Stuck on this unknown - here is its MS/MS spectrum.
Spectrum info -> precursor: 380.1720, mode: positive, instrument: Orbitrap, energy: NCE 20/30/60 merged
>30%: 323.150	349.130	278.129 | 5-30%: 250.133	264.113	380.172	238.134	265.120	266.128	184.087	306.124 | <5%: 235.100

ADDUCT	[M+H]+
NEUTRAL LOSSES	CH5N (methylamine) to 349.130
FORMULA	C20H21N5O3
SMILES	CNC(=O)NC(=O)Cn1c2c(c(=O)n3nc(-c4cccc(C)c4)cc13)CCC2
